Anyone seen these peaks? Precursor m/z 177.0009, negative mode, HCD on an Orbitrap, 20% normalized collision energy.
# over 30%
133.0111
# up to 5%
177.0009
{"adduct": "[M-H]-", "neutral_mass": "178.0089", "formula": "C9H6O2S", "fragments": "133.0111 C8H5S-", "neutral_losses": "CO2 (carbon dioxide) to 133.0111", "rdbe": "7", "class": "Organoheterocyclic compounds > Benzothiophenes > 1-benzothiophenes", "smiles": "O=C(O)c1cc2ccccc2s1"}
